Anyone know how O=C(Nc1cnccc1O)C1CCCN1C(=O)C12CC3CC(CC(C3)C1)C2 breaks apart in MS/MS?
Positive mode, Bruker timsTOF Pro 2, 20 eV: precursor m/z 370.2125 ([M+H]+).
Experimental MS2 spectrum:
strong [over 30%]: 370.2132 [C21H28N3O3+] 260.1653 [C16H22NO2+]
medium [5 to 30%]: 352.2035 [C21H26N3O2+] 232.1705 [C15H22NO+] 190.0983 [C10H12N3O+] 135.1178 [C10H15+]
weak [up to 5%]: 163.1127 [C11H15O+]
